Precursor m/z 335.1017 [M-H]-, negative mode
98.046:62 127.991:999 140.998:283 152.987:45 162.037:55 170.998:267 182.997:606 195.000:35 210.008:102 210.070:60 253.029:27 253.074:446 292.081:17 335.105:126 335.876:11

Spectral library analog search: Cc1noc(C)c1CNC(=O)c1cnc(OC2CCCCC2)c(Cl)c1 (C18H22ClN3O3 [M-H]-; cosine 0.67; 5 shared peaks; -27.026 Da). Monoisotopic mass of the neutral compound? 336.1102. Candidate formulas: C18H19F2O2P (-0.3 ppm), C9H18Cl2N10 (-1.0 ppm), C14H16F4N2O3 (-2.2 ppm), C16H26Cl2OS (+2.5 ppm), C14H17ClN6O2 (-3.5 ppm); 82 CHNOPSFCl formulas within 10 ppm. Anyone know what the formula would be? C14H17ClN6O2. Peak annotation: 210.070 C11H13ClNO-; 182.997 C7H4ClN2O2-; 170.998 C6H4ClN2O2-; 152.987 C6H2ClN2O-; 127.991 C5H3ClNO-; 98.046 C2H4N5-. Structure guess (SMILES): c1(CNC(=O)c2cnc(OC3CCCCC3)c(Cl)c2)nnn[nH]1. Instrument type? Bruker timsTOF Pro 2. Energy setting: 40 eV. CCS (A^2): 203.8.
